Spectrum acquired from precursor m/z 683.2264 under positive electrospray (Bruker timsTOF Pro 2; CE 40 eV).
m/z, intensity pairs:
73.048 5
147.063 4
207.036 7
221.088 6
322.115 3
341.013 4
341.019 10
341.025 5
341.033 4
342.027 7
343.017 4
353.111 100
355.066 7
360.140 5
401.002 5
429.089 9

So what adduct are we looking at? [2M+Na]+. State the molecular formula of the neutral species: C15H17F3N2O3. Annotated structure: CC1(NCC(=O)O)CCN(C(=O)c2cccc(C(F)(F)F)c2)C1.
